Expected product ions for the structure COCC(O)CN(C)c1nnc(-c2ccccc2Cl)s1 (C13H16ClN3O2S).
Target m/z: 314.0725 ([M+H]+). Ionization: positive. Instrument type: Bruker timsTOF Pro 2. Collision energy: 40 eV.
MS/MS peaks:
s above 30% of base peak:
137.003,138.011,165.022,194.978 [C8H4ClN2S+],282.047 [C12H13ClN3OS+]
m 5-30%:
71.050 [C4H7O+],226.019 [C9H9ClN3S+],238.021 [C10H9ClN3S+],264.036 [C12H11ClN3S+],266.039,296.062 [C13H15ClN3OS+]
